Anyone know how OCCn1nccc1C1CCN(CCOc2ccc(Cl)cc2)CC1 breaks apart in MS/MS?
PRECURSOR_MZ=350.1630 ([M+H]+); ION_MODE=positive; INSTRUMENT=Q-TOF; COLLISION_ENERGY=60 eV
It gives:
139.088 999
95.061 761
121.077 727
109.077 492
81.046 266
91.055 240
94.066 232
107.061 170
